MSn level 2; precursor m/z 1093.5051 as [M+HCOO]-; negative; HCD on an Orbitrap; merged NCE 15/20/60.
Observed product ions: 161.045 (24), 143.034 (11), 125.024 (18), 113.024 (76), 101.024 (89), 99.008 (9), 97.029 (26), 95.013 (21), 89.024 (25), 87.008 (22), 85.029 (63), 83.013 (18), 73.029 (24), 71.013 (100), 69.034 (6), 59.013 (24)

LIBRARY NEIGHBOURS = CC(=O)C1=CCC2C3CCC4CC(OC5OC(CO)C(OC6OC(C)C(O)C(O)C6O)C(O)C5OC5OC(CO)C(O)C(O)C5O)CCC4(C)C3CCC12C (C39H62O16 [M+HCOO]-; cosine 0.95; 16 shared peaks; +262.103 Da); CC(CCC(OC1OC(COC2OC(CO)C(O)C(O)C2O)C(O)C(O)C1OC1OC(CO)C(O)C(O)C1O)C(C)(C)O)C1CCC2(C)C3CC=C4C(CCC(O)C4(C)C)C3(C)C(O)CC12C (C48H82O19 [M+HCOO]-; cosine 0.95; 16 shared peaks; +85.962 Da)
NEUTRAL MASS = 1048.5090
FORMULA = C50H80O23
RDBE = 11
CLASS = Lipids and lipid-like molecules / Steroids and steroid derivatives
NP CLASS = Terpenoids / Steroids / Spirostane steroids
SMILES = CC1CCC2(OC1)OC1CC3C4CCC5CC(OC6OC(CO)C(OC7OC(CO)C(O)C(OC8OCC(O)C(O)C8O)C7OC7OC(CO)C(O)C(O)C7O)C(O)C6O)CCC5(C)C4CC(=O)C3(C)C1C2C
NAME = Terrestrosin D
REPORTED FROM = Tribulus terrestris, Chlorophytum malayense, Hosta sieboldii and 3 more
